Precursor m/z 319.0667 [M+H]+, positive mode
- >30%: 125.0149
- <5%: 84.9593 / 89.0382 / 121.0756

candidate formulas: C16H15ClN2OS (+0.2 ppm), C9H6F4N8O (-2.0 ppm), C19H8F2N2O (-3.3 ppm); 35 CHNOPSFCl formulas within 5 ppm
formula: C16H15ClN2OS
fragments: 125.0149 C7H6Cl+; 121.0756 C7H9N2+
smiles: O=C(CSCc1ccc(Cl)cc1)NN=Cc1ccccc1
instrument: Orbitrap ID-X
collision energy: NCE 60
